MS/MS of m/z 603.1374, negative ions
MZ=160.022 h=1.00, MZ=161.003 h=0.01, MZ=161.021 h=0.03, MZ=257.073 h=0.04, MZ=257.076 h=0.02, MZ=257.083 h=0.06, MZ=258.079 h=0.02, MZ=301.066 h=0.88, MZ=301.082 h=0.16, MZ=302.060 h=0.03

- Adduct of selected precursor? [2M-H]-
- What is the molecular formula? C15H14N2O3S
- Structure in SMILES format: O=C(O)C1CCN(C(=O)c2cc(-c3ccccc3)ns2)C1
- Instrument: Bruker timsTOF Pro 2
- Which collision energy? 40 eV
- CCS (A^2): 233.2
